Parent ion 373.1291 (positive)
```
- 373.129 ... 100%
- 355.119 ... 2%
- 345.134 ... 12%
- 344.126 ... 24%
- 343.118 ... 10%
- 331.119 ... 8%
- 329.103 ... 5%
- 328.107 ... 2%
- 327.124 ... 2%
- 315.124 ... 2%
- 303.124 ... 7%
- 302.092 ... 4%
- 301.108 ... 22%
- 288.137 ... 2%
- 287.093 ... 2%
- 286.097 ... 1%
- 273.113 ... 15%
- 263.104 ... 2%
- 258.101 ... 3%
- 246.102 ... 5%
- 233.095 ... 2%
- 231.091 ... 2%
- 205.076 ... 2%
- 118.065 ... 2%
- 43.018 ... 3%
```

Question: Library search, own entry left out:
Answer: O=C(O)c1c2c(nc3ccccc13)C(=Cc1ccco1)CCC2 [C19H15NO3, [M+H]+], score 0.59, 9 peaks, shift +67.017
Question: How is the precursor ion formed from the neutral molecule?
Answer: [M+H]+
Question: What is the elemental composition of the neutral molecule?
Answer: C21H16N4O3
Question: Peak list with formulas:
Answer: 345.134 C20H17N4O2+, 344.126 C20H16N4O2+, 343.118 C20H15N4O2+, 301.108 C18H13N4O+, 273.113 C17H13N4+
Question: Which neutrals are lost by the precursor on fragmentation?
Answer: CO (carbon monoxide) to 345.134, CH2O (formaldehyde) to 343.118
Question: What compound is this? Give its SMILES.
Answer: CC(=O)c1oc2nc3c(c(C)nn3-c3ccccc3)c(-c3ccco3)c2c1N
Question: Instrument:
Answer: Orbitrap ID-X
Question: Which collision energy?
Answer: NCE 20/45/60 merged
